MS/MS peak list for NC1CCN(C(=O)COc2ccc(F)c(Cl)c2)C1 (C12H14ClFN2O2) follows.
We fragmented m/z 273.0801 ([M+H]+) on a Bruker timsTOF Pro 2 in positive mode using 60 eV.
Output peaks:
strong (>30%): 108.9845 128.9907 [C6H3ClF+]
medium (5-30%): 74.0157 75.0233 [C6H3+] 82.0657 [C5H8N+] 85.0766 [C4H9N2+] 95.0295 [C6H4F+] 156.9968
